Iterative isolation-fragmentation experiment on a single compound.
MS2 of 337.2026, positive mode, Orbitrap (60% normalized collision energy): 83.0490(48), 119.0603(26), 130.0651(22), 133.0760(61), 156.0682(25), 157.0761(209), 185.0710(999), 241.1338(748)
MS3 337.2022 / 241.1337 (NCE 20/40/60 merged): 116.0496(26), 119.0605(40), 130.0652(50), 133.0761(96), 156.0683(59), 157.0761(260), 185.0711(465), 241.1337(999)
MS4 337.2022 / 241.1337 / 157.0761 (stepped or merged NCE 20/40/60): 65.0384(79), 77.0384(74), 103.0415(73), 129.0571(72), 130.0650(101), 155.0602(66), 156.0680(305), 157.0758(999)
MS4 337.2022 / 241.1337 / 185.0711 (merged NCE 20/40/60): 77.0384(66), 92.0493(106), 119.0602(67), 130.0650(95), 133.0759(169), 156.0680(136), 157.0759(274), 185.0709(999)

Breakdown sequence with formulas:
C20H25N4O+, minus C5H8N2 gives C15H17N2O+, minus C5H8O gives C10H9N2+
C20H25N4O+, minus C5H8N2 gives C15H17N2O+, minus C4H8 gives C11H9N2O+
1. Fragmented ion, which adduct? [M+H]+
2. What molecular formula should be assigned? C20H24N4O
3. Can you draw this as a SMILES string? Cc1c(C2Nc3ccccc3NC3=C2C(=O)CC(C)(C)C3)cnn1C
